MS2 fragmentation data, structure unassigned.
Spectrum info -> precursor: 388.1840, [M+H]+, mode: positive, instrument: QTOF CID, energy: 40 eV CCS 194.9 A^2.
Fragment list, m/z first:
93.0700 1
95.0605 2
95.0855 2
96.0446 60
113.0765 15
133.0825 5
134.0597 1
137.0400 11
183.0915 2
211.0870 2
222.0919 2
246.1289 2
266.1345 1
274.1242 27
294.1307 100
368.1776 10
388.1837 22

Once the [M+H]+ adduct is accounted for, M = 388.1840 - 1.0073 = 387.1767 Da.
Even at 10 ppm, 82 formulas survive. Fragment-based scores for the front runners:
C14H23F2N9S +0.5 ppm, 95%
C22H27FNO2P +1.0 ppm, 97%
C21H23F2N3O2 +2.3 ppm, 100%
C13H22FN9O4 -3.0 ppm, 98%
C11H21F4N9O2 +3.3 ppm, 95%
With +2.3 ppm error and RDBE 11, C21H23F2N3O2 fits the fragments better than the alternatives.
Observed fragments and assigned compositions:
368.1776 C21H23FN3O2+, loss of hydrogen fluoride (FH)
294.1307 C16H18F2NO2+, loss of C5H6N2
274.1242 C16H17FNO2+, loss of C5H7FN2
137.0400 C8H6FO+, loss of C13H18FN3O
133.0825 C7H11F2+, loss of C14H13N3O2
113.0765 C7H10F+, loss of C14H14FN3O2
96.0446 C5H6NO+, loss of C16H18F2N2O
Matched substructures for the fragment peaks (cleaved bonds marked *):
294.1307 *C(=O)c1ccc(CNC(=O)C2(C)CCC(F)(F)CC2)cc1
133.0825 *C1(C)CCC(F)(F)CC1
The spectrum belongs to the C21H23F2N3O2 compound C1CC(C)(C(=O)NCc2ccc(C(=O)Nc3ccncc3)cc2)CCC1(F)F.
